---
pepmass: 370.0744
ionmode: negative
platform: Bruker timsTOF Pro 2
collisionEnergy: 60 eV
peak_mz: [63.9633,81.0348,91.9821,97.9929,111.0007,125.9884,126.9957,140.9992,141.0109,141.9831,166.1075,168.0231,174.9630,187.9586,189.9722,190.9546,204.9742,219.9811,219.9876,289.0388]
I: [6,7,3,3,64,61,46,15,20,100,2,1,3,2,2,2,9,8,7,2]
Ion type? [M-H]-
Top-ranked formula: C14H18ClN5O3S
Major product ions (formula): 204.9742 C7H6ClO3S-; 141.0109 C7H6ClO-; 126.9957 C6H4ClO-; 111.0007 C6H4Cl-; 63.9633 O2S-
RDB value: 8
What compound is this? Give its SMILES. COc1ccc(Cl)cc1S(=O)(=O)N1CCN(Cc2nc[nH]n2)CC1
